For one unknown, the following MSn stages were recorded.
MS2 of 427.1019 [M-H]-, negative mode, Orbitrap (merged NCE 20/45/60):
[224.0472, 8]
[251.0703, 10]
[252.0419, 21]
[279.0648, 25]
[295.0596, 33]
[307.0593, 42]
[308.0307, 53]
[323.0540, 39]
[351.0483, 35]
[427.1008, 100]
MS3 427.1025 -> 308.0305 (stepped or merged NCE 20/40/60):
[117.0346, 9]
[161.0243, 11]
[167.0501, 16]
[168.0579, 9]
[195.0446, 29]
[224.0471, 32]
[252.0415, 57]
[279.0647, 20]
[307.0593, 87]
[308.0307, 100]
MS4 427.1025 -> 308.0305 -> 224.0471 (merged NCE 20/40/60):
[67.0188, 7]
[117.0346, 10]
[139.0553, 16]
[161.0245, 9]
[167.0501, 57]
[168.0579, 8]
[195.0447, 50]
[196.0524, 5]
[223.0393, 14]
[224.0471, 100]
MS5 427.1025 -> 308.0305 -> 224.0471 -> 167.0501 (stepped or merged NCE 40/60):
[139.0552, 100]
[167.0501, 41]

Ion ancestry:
C22H19O9- -(C5H11O3)-> C17H8O6- -(C3O3)-> C14H8O3-
Which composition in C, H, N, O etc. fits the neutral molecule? C22H20O9. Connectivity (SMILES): CC(C)(O)CC(O)c1ccc(O)c2c(=O)c3c(O)c4c(cc3oc12)OC1OC=CC41O.
